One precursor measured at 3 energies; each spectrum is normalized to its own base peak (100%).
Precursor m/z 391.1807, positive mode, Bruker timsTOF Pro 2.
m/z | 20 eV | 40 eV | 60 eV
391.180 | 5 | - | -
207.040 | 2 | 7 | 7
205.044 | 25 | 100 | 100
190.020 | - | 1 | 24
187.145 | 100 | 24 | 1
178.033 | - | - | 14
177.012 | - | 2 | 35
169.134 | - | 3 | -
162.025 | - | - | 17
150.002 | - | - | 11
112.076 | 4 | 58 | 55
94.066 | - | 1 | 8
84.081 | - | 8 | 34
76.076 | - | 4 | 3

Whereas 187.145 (C9H19N2O2+) is the most intense fragment under gentle conditions, 205.044 (C10H9N2OS+) prevails under harsh ones.
Question: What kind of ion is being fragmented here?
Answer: [M+H]+
Question: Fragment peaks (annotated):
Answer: 205.044 C10H9N2OS+, 190.020 C9H6N2OS+, 187.145 C9H19N2O2+, 177.012 C8H5N2OS+, 162.025 C8H6N2S+, 112.076 C6H10NO+, 84.081 C5H10N+
Question: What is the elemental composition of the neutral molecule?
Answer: C19H26N4O3S
Question: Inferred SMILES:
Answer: O=C(Nc1nc2ccc(CC)cc2s1)N1CCC(C(=O)NCCCO)CC1
